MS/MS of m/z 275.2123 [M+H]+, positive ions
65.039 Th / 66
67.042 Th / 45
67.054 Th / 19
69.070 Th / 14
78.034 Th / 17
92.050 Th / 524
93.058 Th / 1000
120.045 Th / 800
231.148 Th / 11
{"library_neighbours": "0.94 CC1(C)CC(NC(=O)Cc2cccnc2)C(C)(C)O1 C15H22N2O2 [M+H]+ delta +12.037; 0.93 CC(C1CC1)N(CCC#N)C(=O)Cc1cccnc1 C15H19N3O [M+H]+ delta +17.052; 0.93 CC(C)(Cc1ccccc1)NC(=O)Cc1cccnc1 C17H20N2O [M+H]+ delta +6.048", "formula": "C17H26N2O", "smiles": "CCC1(CC)CCCN(C(=O)Cc2cccnc2)CC1", "name": "1-(4,4-diethylazepan-1-yl)-2-(pyridin-3-yl)ethan-1-one", "instrument": "Bruker timsTOF Pro 2", "collision_energy": "60 eV", "ccs": "175.1"}
